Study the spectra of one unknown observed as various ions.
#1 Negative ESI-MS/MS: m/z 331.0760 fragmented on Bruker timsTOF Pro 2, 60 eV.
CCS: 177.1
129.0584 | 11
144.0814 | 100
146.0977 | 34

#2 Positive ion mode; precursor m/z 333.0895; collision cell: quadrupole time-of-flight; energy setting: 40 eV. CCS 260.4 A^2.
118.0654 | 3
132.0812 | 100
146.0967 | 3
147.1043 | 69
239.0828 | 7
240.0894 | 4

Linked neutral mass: 332.0833 from 331.0760 as [M-H]-, 332.0822 from 333.0895 as [M+H]+
Proposed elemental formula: C16H16N2O4S. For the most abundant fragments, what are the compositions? from the [M-H]- precursor, 146.0977 C10H12N-; 144.0814 C10H10N-; 129.0584 C9H7N-. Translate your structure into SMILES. CCc1ccc2c(c1)CCN2S(=O)(=O)c1cc(C(=O)O)ccn1. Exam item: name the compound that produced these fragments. 2-[(5-ethyl-2,3-dihydro-1H-indol-1-yl)sulfonyl]pyridine-4-carboxylic acid.
